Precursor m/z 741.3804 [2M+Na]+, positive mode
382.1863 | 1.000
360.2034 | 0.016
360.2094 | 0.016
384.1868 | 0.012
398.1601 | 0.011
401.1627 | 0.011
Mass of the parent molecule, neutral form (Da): 359.1957
What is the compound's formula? C18H25N5O3
MS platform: Bruker timsTOF Pro 2
Energy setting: 20 eV
Collision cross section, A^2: 263.8
